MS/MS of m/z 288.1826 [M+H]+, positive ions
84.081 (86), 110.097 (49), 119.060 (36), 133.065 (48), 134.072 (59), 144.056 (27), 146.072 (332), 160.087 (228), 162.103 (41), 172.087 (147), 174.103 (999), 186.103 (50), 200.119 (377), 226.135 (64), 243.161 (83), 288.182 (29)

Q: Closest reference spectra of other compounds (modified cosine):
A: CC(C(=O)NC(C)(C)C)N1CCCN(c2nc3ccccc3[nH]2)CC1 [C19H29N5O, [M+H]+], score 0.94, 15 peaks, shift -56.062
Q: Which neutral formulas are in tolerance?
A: C7H23ClFN9 (+1.5 ppm), C15H21N5O (+2.5 ppm), C15H29NS2 (+4.1 ppm), C10H21F4N5 (+7.0 ppm); 10 CHNOPSFCl formulas within 10 ppm
Q: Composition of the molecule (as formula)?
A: C15H21N5O
Q: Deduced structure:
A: CC(C(N)=O)N1CCCN(c2nc3ccccc3[nH]2)CC1
Q: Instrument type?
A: Bruker timsTOF Pro 2
Q: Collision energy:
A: 40 eV
Q: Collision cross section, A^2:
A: 163.6
